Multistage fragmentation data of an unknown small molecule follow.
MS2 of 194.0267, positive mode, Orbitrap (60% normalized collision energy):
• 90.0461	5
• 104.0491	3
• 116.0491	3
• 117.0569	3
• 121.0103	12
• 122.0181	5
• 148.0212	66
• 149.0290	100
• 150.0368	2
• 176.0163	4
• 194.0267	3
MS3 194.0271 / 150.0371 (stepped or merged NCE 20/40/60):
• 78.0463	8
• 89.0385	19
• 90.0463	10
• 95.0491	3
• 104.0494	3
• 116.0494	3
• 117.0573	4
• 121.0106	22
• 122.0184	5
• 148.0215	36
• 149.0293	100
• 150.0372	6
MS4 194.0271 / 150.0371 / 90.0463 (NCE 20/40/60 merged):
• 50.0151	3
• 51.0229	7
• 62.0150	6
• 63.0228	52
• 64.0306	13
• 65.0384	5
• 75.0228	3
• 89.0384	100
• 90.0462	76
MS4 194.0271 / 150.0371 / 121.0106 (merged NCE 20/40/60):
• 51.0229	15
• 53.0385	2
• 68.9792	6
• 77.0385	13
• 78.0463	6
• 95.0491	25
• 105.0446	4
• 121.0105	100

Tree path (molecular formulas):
C9H8NO2S+, minus CO2 gives C8H8NS+, minus CH3N gives C7H5S+
Question: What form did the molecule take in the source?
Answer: [M+H]+
Question: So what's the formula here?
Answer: C9H7NO2S
Question: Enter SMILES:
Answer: O=C(O)Cc1ccc2ncsc2c1
